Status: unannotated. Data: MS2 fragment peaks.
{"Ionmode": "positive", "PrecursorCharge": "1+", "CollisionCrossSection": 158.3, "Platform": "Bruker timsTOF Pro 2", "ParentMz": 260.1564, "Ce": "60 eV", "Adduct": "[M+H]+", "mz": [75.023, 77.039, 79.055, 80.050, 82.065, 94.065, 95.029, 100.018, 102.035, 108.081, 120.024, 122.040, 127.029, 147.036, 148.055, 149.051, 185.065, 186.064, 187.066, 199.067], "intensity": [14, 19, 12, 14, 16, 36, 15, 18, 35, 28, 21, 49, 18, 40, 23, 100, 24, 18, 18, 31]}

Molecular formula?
C15H18FN3
Tentative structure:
CN1CCC2CN(c3cccc(F)c3C#N)CC2C1
